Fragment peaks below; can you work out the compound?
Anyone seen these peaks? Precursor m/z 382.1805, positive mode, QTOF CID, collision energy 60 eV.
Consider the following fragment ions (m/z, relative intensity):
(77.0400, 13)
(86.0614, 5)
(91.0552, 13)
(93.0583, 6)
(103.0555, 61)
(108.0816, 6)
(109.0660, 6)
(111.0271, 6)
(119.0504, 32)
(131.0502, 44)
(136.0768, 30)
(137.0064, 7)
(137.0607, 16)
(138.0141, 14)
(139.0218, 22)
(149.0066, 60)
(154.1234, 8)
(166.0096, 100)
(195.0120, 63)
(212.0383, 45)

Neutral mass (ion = [M+H]+): 382.1805 - 1.0073 = 381.1732 Da.
Accurate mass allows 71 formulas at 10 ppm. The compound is C18H27N3O4S (+2.6 ppm, 7 rings plus double bonds).
Subformula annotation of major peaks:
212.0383 C9H10NO3S+, loss of C9H18N2O
195.0120 C9H7O3S+, loss of C9H21N3O
149.0066 C8H5OS+, loss of C10H23N3O3
139.0218 C7H7OS+, loss of C11H21N3O3
136.0768 C8H10NO+, loss of C10H18N2O3S
131.0502 C9H7O+, loss of C9H21N3O3S
103.0555 C8H7+, loss of C10H21N3O4S
91.0552 C7H7+, loss of C11H21N3O4S
77.0400 C6H5+, loss of C12H23N3O4S; phenyl
Suggested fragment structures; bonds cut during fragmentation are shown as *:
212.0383 *C(=O)c1cc(C)c(C)c(S(N)(=O)=O)c1
195.0120 *C(=O)c1cc(C)c(C)c(S(*)(=O)=O)c1
131.0502 *C(=O)c1cc(*)c(C)c(C)c1
103.0555 *c1cc(*)c(C)c(C)c1
This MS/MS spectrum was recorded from Cc1cc(C(=O)N2CCC(N3CCOCC3)C2C)cc(S(N)(=O)=O)c1C, which has the formula C18H27N3O4S.
